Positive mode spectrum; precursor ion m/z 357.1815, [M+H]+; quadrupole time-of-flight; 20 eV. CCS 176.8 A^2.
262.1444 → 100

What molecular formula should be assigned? C20H24N2O4
Composition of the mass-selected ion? C20H25N2O4+
Label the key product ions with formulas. 262.1444 C15H20NO3+
Compute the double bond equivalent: 10
Top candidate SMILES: N1(C(=O)Cc2ccccc2OC)CC(OC)CC1COc1cccnc1
